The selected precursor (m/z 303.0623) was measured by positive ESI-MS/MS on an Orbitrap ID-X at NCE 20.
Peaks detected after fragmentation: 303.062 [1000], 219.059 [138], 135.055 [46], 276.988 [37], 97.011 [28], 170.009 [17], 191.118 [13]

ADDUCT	[M+H]+
CANDIDATE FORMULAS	C7H7F5N6O2 (-0.1 ppm), C15H14N2OS2 (+0.9 ppm), C11H17ClF2O3S (-1.6 ppm); 31 CHNOPSFCl formulas within 5 ppm
FORMULA	C15H14N2OS2
PRECURSOR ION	C15H15N2OS2+
RDBE	10
SMILES	COc1ccccc1Nc1nc(Cc2ccsc2)cs1
